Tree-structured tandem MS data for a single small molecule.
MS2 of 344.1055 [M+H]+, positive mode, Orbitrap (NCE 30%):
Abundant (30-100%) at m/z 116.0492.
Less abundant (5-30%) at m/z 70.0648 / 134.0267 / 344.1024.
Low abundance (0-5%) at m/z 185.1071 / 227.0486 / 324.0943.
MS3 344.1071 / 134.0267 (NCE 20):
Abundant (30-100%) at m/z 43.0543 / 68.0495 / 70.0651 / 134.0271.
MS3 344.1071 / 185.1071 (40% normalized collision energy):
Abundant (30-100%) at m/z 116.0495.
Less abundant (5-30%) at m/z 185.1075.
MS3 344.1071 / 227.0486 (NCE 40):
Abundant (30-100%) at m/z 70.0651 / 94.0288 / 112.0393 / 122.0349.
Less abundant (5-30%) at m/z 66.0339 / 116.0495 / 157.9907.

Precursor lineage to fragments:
C17H18N3O3S+, minus C13H10N2O gives C4H8NO2S+
C17H18N3O3S+, minus C8H7N gives C9H11N2O3S+
FORMULA	C17H17N3O3S
CLASS	Pyridinesulfonamides
SMILES	N#Cc1cccc(Cn2cc(S(=O)(=O)N3CCCC3)ccc2=O)c1
NAME	3-{[2-OXO-5-(PYRROLIDINE-1-SULFONYL)-1,2-DIHYDROPYRIDIN-1-YL]METHYL}BENZONITRILE
